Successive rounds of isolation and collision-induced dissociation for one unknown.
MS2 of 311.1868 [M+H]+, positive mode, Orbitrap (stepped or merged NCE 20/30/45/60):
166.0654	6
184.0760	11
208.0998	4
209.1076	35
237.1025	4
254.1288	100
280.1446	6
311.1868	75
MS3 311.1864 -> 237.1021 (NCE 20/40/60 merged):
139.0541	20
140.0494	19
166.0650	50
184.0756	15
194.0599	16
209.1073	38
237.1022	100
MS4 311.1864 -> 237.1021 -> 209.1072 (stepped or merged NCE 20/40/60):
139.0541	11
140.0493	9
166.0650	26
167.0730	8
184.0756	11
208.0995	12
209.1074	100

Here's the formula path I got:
C18H23N4O+ -(C3H10N2)-> C15H13N2O+ -(CO)-> C14H13N2+
1. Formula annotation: C18H22N4O
2. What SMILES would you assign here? Cc1ccccc1-c1cc(N2CCN(C)CC2)ncc1C(N)=O
